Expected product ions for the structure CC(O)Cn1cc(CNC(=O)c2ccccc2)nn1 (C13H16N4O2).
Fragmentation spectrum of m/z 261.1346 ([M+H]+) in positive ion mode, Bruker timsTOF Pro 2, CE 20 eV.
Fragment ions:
68.050, 9; 77.039, 7; 94.066, 10; 105.034, 100; 112.076, 29; 122.060, 13; 130.087, 6; 261.135, 40
